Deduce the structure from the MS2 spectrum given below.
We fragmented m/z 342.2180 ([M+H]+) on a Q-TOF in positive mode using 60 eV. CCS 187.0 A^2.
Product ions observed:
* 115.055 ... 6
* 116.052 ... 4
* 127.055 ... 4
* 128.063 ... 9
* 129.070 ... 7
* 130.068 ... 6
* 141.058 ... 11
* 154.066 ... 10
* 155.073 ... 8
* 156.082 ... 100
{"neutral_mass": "341.2103", "precursor_ion": "C20H28N3O2+", "fragments": "156.082 C11H10N+, 154.066 C11H8N+, 141.058 C10H7N+", "formula": "C20H27N3O2", "rdbe": "9", "groups": "amide; alcohol; tertiary amine; benzene ring; pyridine; piperidine", "smiles": "Cc1ccc2cc(CN3CCCC(O)(CC(=O)N(C)C)C3)ccc2n1"}
